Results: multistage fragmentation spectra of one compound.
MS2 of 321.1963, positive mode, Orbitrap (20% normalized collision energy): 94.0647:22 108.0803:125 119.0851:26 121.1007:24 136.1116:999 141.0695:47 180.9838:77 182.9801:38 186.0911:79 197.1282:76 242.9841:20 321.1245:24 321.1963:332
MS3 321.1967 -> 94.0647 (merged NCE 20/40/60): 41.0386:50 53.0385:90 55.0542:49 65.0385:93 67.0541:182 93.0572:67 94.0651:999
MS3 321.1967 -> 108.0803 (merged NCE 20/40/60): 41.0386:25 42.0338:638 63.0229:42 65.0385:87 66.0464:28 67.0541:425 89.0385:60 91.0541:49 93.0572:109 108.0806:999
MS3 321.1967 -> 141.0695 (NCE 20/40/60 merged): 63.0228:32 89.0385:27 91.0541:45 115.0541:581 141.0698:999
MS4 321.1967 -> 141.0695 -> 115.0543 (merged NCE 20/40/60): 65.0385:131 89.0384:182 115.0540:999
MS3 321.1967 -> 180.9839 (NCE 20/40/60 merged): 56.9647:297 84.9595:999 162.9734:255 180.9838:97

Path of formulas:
C21H25N2O+ -(C14H15NO)-> C7H10N+
C21H25N2O+ -(C10H16N2O)-> C11H9+ -(C2H2)-> C9H7+
Adduct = [M+H]+
Formula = C21H24N2O
Smiles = CC(=NNC(=O)Cc1cccc2ccccc12)C1CC2CCC1C2
